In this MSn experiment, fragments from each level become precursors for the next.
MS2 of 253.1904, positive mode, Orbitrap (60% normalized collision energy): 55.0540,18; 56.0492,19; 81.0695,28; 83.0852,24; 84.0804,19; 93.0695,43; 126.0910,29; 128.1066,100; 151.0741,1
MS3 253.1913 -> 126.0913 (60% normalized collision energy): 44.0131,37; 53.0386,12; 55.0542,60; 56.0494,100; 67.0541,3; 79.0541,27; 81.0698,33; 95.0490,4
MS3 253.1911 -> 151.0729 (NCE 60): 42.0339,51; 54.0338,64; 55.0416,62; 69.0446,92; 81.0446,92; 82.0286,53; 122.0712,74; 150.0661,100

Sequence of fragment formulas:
C14H25N2O2+ -(C7H13NO)-> C7H12NO+
Fragmented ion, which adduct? [M+H]+. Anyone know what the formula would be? C14H24N2O2. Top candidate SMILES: NC1CCCC(C(=O)N2C3CCC2CC(O)C3)C1.
